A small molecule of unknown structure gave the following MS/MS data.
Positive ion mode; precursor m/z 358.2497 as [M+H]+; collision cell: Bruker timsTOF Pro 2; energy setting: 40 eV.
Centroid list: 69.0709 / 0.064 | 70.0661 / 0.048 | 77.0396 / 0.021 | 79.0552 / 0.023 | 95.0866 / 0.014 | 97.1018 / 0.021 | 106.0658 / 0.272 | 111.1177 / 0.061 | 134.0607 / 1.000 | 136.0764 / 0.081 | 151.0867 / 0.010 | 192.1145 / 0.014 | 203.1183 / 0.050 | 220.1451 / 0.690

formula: C21H31N3O2
smiles: CCc1cncc(C(=O)N2CCC(NC(=O)CC3CCCC(C)C3)C2)c1
